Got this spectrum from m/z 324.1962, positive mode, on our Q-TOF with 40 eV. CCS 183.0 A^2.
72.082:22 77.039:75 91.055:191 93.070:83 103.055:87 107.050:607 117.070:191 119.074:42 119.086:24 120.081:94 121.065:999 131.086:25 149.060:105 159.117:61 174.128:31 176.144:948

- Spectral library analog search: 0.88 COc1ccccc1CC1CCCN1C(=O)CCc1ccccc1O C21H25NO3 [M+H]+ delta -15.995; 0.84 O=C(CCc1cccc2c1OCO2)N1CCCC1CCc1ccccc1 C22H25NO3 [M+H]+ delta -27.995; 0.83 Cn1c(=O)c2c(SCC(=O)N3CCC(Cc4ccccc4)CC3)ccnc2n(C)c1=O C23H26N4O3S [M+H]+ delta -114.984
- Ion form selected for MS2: [M+H]+
- Neutral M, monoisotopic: 323.1885
- Which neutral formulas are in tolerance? C21H25NO2 (+1.2 ppm), C15H30ClNO4 (+8.0 ppm), C18H29NO2S (-9.2 ppm), C17H21N7 (+9.5 ppm); 23 CHNOPSFCl formulas within 10 ppm
- Elemental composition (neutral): C21H25NO2
- MS2 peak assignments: 176.144 C12H18N+, 149.060 C9H9O2+, 121.065 C8H9O+, 120.081 C8H10N+, 117.070 C9H9+, 107.050 C7H7O+, 103.055 C8H7+, 91.055 C7H7+
- Which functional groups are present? amide, phenol, benzene ring, pyrrolidine
- 2D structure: CC1(C)CN(C(=O)CCc2cccc(O)c2)CC1c1ccccc1
